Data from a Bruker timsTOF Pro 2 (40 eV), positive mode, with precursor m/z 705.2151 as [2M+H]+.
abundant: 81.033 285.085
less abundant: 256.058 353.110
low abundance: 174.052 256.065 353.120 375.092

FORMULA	C17H15F3N2O3
PRECURSOR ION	C34H31F6N4O6+
RDBE	10
SMILES	c1c(NC(=O)C2CC(=O)N(Cc3ccco3)C2)cccc1C(F)(F)F
NAME	1-[(furan-2-yl)methyl]-5-oxo-N-[3-(trifluoromethyl)phenyl]pyrrolidine-3-carboxamide
